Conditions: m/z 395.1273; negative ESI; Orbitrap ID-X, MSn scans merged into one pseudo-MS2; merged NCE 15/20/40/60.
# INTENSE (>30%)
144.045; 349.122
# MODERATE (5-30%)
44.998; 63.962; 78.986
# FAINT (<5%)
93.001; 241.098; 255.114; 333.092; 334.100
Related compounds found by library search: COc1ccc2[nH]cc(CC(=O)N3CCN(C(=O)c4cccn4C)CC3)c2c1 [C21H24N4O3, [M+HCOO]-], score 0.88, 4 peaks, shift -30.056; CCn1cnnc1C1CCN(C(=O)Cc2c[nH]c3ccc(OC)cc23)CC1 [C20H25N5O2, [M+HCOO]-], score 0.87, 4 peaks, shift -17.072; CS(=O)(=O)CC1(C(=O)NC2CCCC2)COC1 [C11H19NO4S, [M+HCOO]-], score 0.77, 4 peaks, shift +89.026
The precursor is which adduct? [M+HCOO]-
Possible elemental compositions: C17H22N2O4S (-2.7 ppm), C11H21F3N2O7 (-2.8 ppm), C15H21F3N2O2S (+4.3 ppm); 43 CHNOPSFCl formulas within 5 ppm
Which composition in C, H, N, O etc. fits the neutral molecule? C17H22N2O4S
Can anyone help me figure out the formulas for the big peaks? 349.122 C17H21N2O4S-, 334.100 C16H18N2O4S-, 144.045 C9H6NO-, 78.986 CH3O2S-, 63.962 O2S-
What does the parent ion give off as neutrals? CH2O2 (formic acid from the adduct) to 349.122
Resolved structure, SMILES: c1cc(OC)cc2c(CC(=O)N3CCC(CS(C)(=O)=O)C3)c[nH]c12
